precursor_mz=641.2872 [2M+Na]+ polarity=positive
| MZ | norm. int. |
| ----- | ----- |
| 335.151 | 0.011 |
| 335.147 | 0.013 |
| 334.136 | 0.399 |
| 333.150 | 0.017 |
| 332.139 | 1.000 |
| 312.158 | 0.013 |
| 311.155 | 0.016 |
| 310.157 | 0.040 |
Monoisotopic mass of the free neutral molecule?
309.1496
What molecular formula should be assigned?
C17H24ClNO2
Top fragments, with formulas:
332.139 C17H24ClNNaO2+
Instrument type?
Bruker timsTOF Pro 2
Which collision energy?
stepped 20/40/60 eV
CCS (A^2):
253.1
